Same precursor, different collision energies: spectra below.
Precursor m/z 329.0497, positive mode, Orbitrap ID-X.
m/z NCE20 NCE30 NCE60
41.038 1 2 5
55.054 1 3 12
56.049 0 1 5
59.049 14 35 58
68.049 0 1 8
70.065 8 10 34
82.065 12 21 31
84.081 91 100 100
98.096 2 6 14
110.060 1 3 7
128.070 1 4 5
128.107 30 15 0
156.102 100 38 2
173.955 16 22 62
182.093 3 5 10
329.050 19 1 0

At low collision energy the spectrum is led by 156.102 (C8H14NO2+); at high energy, 84.081 (C5H10N+) takes over.
Adduct	[M+H]+
Fragments	173.955 C5H5BrNO+; 156.102 C8H14NO2+; 128.107 C7H14NO+; 98.096 C6H12N+; 84.081 C5H10N+; 82.065 C5H8N+; 70.065 C4H8N+; 59.049 C3H7O+
Formula	C13H17BrN2O3
Smiles	CCOCC(=O)N1CCC(Oc2ncccc2Br)C1
